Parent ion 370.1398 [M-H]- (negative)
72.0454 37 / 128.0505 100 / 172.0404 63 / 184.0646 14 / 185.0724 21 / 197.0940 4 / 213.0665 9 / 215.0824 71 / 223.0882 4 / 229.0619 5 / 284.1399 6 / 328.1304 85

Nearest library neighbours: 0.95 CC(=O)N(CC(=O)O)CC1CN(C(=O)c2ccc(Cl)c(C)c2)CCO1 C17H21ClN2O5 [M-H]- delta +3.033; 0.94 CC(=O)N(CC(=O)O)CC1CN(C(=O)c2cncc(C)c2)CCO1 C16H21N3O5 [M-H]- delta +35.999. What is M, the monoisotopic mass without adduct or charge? 371.1481. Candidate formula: C19H21N3O5. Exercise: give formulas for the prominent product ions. 328.1304 C17H18N3O4-; 215.0824 C12H11N2O2-; 185.0724 C11H9N2O-; 128.0505 C9H6N-; 72.0454 C3H6NO-. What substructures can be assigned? carboxylic acid; amide; benzene ring; pyridine; morpholine. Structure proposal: CC(=O)N(CC(=O)O)CC1CN(C(=O)c2ccc3ncccc3c2)CCO1. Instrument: Bruker timsTOF Pro 2. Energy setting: 40 eV. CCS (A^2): 182.6.
